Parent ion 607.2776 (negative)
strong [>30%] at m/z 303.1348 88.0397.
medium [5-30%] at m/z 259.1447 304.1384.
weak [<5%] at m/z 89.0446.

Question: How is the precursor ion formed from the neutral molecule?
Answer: [2M-H]-
Question: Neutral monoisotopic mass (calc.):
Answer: 304.1423
Question: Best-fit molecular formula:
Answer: C16H20N2O4
Question: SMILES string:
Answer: Cc1ccc(N2CCC(C(=O)N(C)CC(=O)O)C2=O)cc1C
Question: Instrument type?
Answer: Bruker timsTOF Pro 2
Question: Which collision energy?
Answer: 20/40/60 eV combined
Question: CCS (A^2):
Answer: 242.6
